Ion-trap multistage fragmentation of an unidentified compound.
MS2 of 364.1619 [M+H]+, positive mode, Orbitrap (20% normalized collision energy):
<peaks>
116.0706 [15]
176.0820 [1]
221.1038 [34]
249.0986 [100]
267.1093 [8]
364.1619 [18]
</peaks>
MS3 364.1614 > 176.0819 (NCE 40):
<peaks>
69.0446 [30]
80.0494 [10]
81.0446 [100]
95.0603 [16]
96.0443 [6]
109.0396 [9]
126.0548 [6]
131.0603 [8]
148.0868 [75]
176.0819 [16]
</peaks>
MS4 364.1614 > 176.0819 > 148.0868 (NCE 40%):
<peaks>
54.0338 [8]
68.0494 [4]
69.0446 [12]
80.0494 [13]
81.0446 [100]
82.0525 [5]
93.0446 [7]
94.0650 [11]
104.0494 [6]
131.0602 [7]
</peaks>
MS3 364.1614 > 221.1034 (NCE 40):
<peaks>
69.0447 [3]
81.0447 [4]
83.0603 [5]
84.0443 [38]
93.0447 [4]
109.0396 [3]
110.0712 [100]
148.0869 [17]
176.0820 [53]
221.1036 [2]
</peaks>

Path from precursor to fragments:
C16H22N5O5+ -(C7H12N2O4)-> C9H10N3O+ -(CO)-> C8H10N3+
C16H22N5O5+ -(C6H9NO3)-> C10H13N4O2+
Which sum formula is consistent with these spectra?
C16H21N5O5
Any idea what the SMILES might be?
O=C1CCC(C(=O)NC(Cc2cnc[nH]2)C(=O)N2CCCC2C(=O)O)N1
Which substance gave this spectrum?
Pglu-his-pro
